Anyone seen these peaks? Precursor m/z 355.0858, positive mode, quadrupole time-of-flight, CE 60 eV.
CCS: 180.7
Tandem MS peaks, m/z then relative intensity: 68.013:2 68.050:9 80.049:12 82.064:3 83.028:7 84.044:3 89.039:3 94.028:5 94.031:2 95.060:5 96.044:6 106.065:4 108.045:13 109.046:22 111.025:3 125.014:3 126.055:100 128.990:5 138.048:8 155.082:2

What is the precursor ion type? [M+H]+. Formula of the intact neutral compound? C16H16ClFN2O4. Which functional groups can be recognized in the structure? amide, alcohol, benzene ring, aryl fluoride, aryl chloride. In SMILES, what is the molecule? c1c(F)ccc(OC(C)C(=O)N2CC(c3cc(CO)on3)C2)c1Cl. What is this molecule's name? 2-(2-chloro-4-fluorophenoxy)-1-{3-[5-(hydroxymethyl)-1,2-oxazol-3-yl]azetidin-1-yl}propan-1-one.
